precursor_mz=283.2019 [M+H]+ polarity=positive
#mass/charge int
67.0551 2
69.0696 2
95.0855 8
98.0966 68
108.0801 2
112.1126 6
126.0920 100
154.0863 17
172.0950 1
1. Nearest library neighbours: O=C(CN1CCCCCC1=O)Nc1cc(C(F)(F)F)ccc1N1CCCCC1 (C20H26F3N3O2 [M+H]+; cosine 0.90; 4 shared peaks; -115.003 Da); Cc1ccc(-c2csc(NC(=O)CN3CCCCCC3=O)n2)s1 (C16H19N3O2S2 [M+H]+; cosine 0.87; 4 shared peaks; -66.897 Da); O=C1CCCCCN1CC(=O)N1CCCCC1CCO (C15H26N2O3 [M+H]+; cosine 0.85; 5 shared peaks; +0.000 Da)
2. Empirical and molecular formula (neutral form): C15H26N2O3
3. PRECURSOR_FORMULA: C15H27N2O3+
4. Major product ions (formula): 154.0863 C8H12NO2+, 126.0920 C7H12NO+, 112.1126 C7H14N+, 98.0966 C6H12N+, 95.0855 C7H11+
5. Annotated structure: O=C(CN1CCCCCC1=O)NCC1CCCCC1O
6. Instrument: Bruker timsTOF Pro 2
7. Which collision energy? 40 eV
8. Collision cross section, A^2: 169.6
